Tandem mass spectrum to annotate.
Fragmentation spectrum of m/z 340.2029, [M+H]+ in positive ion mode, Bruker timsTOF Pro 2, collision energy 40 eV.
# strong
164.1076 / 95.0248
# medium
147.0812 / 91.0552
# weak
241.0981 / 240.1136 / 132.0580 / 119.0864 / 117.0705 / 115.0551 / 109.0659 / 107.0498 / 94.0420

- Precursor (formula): C20H26N3O2+
- State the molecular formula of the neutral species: C20H25N3O2
- Groups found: amide; methoxy; benzene ring; pyrazole
- State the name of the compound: 1-cyclohexyl-N-[1-(3-methoxyphenyl)cyclopropyl]-1H-pyrazole-3-carboxamide
- What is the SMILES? COc1cccc(C2(NC(=O)c3ccn(C4CCCCC4)n3)CC2)c1
